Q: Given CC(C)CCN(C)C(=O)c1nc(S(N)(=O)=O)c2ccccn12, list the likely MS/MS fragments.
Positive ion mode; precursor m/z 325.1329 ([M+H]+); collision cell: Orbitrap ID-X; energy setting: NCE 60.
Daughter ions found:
strong (>30%): 96.044
medium (5-30%): 163.050 145.040 [C8H5N2O+] 135.055 124.039 117.045 [C7H5N2+] 108.044 78.034
